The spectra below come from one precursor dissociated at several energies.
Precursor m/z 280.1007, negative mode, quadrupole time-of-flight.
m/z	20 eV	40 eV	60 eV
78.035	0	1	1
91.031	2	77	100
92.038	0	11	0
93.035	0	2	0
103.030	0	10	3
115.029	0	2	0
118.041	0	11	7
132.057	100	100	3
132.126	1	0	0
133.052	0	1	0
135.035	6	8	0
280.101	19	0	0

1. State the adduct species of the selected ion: [M-H]-
2. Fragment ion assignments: 132.057 C7H6N3-, 118.041 C6H4N3-
3. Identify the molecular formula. C15H12FN5
4. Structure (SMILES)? N#Cc1c(F)cccc1NCCc1nnc2ccccn12
5. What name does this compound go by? 2-fluoro-6-[(2-{[1,2,4]triazolo[4,3-a]pyridin-3-yl}ethyl)amino]benzonitrile
